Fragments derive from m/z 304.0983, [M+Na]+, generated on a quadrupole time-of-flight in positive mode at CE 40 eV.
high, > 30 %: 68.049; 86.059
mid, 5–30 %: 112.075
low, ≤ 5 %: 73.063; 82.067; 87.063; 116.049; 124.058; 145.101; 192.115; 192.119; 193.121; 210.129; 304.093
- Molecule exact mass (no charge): 281.1086
- Elemental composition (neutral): C14H19NO3S
- Note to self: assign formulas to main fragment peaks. 112.075 C6H10NO+, 86.059 C4H8NO+, 68.049 C4H6N+
- Functional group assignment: amide, sulfone, benzene ring
- Putative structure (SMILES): Cc1ccc(S(=O)(=O)CCNC(=O)C2CC2)cc1C
